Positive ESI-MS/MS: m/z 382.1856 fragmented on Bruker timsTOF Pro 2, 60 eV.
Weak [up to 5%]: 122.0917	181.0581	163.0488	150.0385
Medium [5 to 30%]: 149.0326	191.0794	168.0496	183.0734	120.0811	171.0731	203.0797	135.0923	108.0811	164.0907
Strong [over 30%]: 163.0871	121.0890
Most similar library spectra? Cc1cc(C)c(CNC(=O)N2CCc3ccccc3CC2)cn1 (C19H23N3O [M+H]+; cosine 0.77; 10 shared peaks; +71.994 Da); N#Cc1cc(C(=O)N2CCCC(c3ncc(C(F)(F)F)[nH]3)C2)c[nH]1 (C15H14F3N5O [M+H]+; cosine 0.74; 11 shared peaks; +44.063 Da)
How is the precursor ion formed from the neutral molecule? [M+H]+
MONOISOTOPIC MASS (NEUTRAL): 381.1776
Which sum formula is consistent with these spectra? C18H22F3N5O
Proposed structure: Cc1cc(CNC(=O)N2CCCC(c3ncc(C(F)(F)F)[nH]3)C2)cc(C)n1
